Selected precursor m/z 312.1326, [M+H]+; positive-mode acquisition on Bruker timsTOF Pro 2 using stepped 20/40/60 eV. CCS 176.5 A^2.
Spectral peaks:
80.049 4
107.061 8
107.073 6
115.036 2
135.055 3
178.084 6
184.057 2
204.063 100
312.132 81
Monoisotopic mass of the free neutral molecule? 311.1245. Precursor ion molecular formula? C15H17F3N3O+. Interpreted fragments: 204.063 C9H9F3NO+, 107.073 C7H9N+, 107.061 C6H7N2+. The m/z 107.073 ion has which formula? C7H9N+. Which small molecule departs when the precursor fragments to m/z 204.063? C6H8N2. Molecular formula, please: C15H16F3N3O. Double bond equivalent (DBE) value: 8. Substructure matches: amide; pyridine; trifluoromethyl. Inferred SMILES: Cc1cc(C(=O)NCc2ccncc2)c(C)n1CC(F)(F)F.
